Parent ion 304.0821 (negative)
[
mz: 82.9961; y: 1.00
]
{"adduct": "[M-H]-", "neutral_mass": "305.0886", "formula": "C16H16FNO2S", "fragments": "82.9961 C4H3S-", "groups": "amide; benzene ring; thiophene; aryl fluoride", "smiles": "C1CC(NC(=O)c2cccs2)(c2cccc(F)c2)CCO1", "name": "N-[4-(3-fluorophenyl)oxan-4-yl]thiophene-2-carboxamide", "instrument": "Bruker timsTOF Pro 2", "collision_energy": "60 eV", "ccs": "168.4"}
